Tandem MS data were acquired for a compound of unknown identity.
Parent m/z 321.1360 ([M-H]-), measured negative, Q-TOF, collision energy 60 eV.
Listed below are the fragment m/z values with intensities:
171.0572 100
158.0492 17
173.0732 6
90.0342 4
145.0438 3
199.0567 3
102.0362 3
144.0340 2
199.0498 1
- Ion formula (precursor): C18H17N4O2-
- m/z 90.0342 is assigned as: C6H4N-
- Neutral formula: C18H18N4O2
- Assigned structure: Cc1cccnc1CNC(=O)CCc1nc2ccccc2c(=O)[nH]1
